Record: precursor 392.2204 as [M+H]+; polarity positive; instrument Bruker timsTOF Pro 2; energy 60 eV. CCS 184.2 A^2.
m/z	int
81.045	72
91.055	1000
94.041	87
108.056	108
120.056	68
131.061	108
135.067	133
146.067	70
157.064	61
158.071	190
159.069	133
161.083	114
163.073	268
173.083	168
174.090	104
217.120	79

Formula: C21H25N7O
Groups: amide; aniline nitrogen; benzene ring; piperidine; pyrimidine
Smiles: c1ccccc1CN(C(=O)C1CCN(c2ncnc3c2nnn3C)CC1)C1CC1
